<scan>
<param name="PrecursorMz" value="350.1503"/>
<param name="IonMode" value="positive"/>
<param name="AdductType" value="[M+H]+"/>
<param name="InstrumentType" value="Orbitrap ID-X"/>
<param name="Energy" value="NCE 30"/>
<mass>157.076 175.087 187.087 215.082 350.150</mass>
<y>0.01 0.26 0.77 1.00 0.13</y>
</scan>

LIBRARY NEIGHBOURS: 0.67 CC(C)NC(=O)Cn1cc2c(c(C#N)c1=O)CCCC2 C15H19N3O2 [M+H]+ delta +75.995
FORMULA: C20H19N3O3
FRAGMENTS: 215.082 C12H11N2O2+; 187.087 C11H11N2O+; 175.087 C10H11N2O+
RDBE: 13
SMILES: CCc1nc(OCC(=O)Nc2cccc(C(C)=O)c2)c2ccccc2n1
